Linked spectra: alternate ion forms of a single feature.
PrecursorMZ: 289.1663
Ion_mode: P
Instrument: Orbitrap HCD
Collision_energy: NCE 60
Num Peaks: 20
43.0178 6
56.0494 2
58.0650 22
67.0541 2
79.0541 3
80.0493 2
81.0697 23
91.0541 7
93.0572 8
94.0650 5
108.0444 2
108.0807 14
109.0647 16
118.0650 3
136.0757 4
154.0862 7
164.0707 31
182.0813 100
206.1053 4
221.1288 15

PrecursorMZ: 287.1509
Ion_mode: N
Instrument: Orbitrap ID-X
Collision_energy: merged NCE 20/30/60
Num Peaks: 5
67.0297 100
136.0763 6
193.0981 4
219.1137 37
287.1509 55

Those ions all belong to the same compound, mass 288.1590 from 289.1663 as [M+H]+, 288.1582 from 287.1509 as [M-H]-.
Predicted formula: C15H20N4O2. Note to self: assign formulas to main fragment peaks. from the [M+H]+ precursor, 221.1288 C12H17N2O2+, 164.0707 C9H10NO2+, 108.0807 C7H10N+, 93.0572 C6H7N+, 58.0650 C3H8N+. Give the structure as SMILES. c1(=O)[nH]c(CC)c(C)cc1C(=O)N(C)CCn1cccn1.
